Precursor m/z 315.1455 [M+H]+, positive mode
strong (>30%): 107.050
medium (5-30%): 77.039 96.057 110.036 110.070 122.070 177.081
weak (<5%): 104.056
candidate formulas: C8H20ClFN8O2 (+0.1 ppm), C16H18N4O3 (+1.1 ppm), C9H24ClN6O2P (-1.5 ppm), C12H24ClFN2O4 (-8.4 ppm), C13H22N4O3S (-9.7 ppm); 40 CHNOPSFCl formulas within 10 ppm
formula: C16H18N4O3
fragments: 122.070 C6H8N3+; 110.070 C5H8N3+; 77.039 C6H5+
diagnostic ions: 77.039 = phenyl
smiles: C(Cc1ccc(O)cc1)C(=O)Nc1cc2n(n1)CCN(C)C2=O
instrument: Bruker timsTOF Pro 2
collision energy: 60 eV
ccs: 237.1
